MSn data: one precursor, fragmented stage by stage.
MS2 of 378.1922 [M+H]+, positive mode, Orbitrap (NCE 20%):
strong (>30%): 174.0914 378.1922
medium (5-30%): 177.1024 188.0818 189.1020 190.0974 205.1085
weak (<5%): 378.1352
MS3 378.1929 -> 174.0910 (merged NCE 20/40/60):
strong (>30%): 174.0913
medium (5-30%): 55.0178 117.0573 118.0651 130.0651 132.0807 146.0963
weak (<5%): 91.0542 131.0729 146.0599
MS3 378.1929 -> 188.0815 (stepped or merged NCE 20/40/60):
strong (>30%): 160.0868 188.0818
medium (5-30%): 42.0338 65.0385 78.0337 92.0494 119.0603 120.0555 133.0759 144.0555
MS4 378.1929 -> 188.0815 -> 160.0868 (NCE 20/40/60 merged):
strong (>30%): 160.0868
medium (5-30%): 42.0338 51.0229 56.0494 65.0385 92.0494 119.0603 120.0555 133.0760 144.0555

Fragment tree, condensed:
C21H24N5O2+ -(C10H12N4O)-> C11H12NO+
C21H24N5O2+ -(C11H14N2O)-> C10H10N3O+ -(CO)-> C9H10N3+
What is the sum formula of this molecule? C21H23N5O2. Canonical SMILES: Cc1nc2c(cc1C(=O)NC(C)c1ccc3c(c1)CCC(=O)N3)c(C)nn2C.
